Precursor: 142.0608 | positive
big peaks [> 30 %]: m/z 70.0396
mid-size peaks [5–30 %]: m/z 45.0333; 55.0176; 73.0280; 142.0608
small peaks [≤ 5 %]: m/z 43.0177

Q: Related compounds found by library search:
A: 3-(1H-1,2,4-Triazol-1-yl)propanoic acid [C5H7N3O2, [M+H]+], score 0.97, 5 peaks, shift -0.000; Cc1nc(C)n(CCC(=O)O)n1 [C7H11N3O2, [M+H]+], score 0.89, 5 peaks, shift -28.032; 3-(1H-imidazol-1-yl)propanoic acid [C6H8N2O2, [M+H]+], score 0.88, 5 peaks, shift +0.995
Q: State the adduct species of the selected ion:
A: [M+H]+
Q: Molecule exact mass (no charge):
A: 141.0538
Q: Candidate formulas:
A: C5H7N3O2 (-2.1 ppm)
Q: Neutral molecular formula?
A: C5H7N3O2
Q: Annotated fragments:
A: 73.0280 C3H5O2+, 70.0396 C2H4N3+, 55.0176 C3H3O+, 45.0333 C2H5O+
Q: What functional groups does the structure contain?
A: carboxylic acid
Q: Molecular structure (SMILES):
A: O=C(O)CCn1ccnn1
Q: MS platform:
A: Orbitrap ID-X
Q: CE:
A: 30% (normalized)
